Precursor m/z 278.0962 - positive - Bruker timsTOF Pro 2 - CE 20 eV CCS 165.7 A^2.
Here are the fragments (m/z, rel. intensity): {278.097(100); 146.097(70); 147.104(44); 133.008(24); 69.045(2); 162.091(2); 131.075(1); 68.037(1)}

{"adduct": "[M+H]+", "formula": "C13H15N3O2S", "rdbe": "8", "smiles": "CC1Cc2ccccc2N(S(=O)(=O)c2cn[nH]c2)C1"}
